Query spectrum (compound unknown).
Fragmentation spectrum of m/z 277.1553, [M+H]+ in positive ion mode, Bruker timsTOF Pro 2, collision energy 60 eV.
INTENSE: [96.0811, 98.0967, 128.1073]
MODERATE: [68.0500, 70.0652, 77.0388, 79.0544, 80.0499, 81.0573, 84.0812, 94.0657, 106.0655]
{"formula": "C15H20N2O3", "smiles": "COC(=O)C1CCCCN1CC(=O)Nc1ccccc1"}
